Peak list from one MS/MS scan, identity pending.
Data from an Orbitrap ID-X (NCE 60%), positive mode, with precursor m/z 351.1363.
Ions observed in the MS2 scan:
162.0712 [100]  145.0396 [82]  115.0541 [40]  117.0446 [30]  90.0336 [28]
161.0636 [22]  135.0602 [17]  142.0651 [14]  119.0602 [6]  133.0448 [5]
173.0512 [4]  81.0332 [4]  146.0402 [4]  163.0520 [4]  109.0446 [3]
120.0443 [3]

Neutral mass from [M+H]+: 351.1363 - 1.0073 = 350.1290 Da.
Accurate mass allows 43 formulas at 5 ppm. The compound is C18H15FN6O (-0.3 ppm, 14 rings plus double bonds).
Explaining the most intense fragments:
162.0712 C10H9FN+, loss of C8H7N5O
161.0636 C10H8FN+, loss of C8H8N5O
146.0402 C9H5FN+, loss of C9H11N5O
142.0651 C10H8N+, loss of C8H8FN5O
133.0448 C9H6F+, loss of C9H10N6O
115.0541 C9H7+, loss of C9H9FN6O
109.0446 C7H6F+, loss of C11H10N6O; fluorobenzyl
90.0336 C6H4N+, loss of C12H12FN5O
Here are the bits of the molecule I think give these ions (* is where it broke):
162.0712 *CCc1c[nH]c2ccc(F)cc12
161.0636 *CCc1c[nH]c2ccc(F)cc12
146.0402 *Cc1c[nH]c2ccc(F)cc12
142.0651 *CCc1c[nH]c2ccc(*)cc12
With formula C18H15FN6O, the structure that explains the spectrum is O=C(NCCc1c[nH]c2ccc(F)cc12)c1ccccc1-n1cnnn1.
